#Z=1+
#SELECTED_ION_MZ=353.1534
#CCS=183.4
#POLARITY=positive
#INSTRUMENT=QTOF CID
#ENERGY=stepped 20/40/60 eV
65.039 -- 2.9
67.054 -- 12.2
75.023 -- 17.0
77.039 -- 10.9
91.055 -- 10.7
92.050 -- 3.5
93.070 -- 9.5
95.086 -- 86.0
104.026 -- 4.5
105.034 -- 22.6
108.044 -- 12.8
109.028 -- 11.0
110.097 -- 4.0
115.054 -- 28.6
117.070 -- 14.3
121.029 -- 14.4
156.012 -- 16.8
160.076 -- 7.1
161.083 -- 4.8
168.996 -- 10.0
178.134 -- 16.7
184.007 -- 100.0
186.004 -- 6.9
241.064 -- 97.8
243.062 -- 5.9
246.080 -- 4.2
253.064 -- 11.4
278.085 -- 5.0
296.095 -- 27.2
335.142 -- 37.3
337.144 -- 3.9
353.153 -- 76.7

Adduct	[M+H]+
Neutral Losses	H2O (water) to 335.142
Formula	C17H24N2O4S
Smiles	O=C(NCC=C)c1cccc(S(=O)(=O)NC2CCC(CO)CC2)c1
